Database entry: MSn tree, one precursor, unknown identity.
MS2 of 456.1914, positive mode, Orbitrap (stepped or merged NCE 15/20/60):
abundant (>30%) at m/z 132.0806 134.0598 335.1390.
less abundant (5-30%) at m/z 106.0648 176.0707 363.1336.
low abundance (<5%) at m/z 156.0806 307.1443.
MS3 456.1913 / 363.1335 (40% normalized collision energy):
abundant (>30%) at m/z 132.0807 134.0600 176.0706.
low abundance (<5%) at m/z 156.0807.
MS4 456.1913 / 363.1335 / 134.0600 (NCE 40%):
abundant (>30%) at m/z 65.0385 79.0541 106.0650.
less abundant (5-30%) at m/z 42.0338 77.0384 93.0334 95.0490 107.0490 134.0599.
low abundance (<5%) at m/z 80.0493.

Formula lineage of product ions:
C27H26N3O4+, minus C6H7N gives C21H19N2O4+, minus C13H11NO3 gives C8H8NO+
How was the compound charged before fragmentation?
[M+H]+
Determine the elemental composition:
C27H25N3O4
SMILES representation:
CC(=O)N1CC(C(=O)N2c3ccccc3CCC2C(=O)Nc2ccccc2)Oc2ccccc21
Best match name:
1-(4-acetyl-3,4-dihydro-2H-1,4-benzoxazine-2-carbonyl)-N-phenyl-1,2,3,4-tetrahydroquinoline-2-carboxamide
